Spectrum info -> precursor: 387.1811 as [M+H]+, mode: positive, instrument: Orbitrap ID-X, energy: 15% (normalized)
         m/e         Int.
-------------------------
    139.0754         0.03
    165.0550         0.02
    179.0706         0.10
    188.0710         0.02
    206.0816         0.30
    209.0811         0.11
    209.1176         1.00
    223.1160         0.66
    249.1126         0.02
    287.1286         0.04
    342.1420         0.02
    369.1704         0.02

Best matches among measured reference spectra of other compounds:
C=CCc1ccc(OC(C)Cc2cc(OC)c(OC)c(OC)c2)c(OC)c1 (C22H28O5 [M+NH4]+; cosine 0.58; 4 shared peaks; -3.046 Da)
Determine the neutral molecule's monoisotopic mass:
386.1729
Composition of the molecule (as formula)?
C22H26O6
Which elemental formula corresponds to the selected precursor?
C22H27O6+
Which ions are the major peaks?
287.1286 C17H19O4+, 209.1176 C12H17O3+, 209.0811 C11H13O4+, 179.0706 C10H11O3+, 139.0754 C8H11O2+
functional_groups:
aldehyde, methoxy, benzene ring
Proposed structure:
C(=O)C=Cc1ccc(OC(C)Cc2cc(OC)c(OC)c(OC)c2)c(OC)c1
